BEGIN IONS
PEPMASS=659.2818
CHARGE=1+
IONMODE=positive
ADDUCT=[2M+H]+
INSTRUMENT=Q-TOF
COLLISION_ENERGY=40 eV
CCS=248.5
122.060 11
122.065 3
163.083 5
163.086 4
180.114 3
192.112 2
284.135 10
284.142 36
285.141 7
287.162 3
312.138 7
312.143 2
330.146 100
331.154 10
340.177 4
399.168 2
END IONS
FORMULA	C17H19N3O4
SMILES	O=C(O)C1c2ccoc2CCN1C(=O)Cc1n[nH]c2c1CCCC2
